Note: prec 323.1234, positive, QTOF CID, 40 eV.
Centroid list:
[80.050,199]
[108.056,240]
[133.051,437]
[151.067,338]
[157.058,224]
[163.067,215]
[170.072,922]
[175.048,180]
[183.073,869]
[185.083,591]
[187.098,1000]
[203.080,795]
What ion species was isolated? [M+H]+
Mass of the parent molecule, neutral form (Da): 322.1154
Any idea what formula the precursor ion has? C14H14F3N6+
What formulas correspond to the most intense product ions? 203.080 C9H10F3N2+; 187.098 C10H11N4+; 185.083 C10H9N4+; 183.073 C9H9F2N2+; 170.072 C10H8N3+
What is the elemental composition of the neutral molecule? C14H13F3N6
Candidate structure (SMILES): N#Cc1nccnc1N1CCC(c2nc(C(F)(F)F)c[nH]2)CC1
